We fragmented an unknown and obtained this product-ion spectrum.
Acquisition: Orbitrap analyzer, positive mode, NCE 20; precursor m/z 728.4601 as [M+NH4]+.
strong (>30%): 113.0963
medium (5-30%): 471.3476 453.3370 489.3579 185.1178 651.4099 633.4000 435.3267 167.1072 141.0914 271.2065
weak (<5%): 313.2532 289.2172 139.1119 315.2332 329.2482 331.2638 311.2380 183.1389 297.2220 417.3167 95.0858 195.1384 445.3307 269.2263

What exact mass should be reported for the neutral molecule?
710.4241
Parent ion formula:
C38H66NO12+
MS2 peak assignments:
489.3579 C30H49O5+; 471.3476 C30H47O4+; 453.3370 C30H45O3+; 185.1178 C10H17O3+; 113.0963 C7H13O+
Give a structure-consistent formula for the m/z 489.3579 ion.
C30H49O5+
Proposed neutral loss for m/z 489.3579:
C8H17NO7
What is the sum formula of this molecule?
C38H62O12
What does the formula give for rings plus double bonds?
8
To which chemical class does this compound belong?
Steroids and steroid derivatives / Steroidal glycosides
Q: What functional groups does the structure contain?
ester, ketone, alcohol, glycoside, steroid-type tetracycle
Deduced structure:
CC(=O)OC1CC2(C)C3CC=C4C(CC(OC5OC(CO)C(O)C(O)C5O)C(O)C4(C)C)C3(C)CCC2(C)C1C(C)(O)C(=O)CCC(C)(C)O
